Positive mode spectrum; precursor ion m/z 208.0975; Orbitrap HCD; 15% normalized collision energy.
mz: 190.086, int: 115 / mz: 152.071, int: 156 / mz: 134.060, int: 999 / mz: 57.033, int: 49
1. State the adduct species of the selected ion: [M+H]+
2. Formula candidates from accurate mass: C8H14FNO4 (-2.2 ppm), C11H13NO3 (+3.3 ppm), C9H15F2NS (+4.3 ppm)
3. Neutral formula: C11H13NO3
4. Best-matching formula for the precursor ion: C11H14NO3+
5. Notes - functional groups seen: carboxylic acid, amide, benzene ring
6. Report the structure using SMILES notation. c1c(C)ccc(NC(=O)CC)c1C(=O)O
